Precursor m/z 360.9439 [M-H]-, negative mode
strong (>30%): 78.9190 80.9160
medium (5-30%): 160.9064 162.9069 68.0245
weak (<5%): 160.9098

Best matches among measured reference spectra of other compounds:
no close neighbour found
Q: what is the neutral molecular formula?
C10H11BrN4O2S2
Which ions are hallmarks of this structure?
78.9190 = bromide
Structure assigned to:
3-bromo-N-{5H,6H,7H,8H-[1,2,4]triazolo[1,5-a]pyridin-8-yl}thiophene-2-sulfonamide
Deduced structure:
O=S(=O)(NC1CCCn2ncnc21)c1sccc1Br
Which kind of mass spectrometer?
Bruker timsTOF Pro 2
Energy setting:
60 eV
CCS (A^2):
164.6
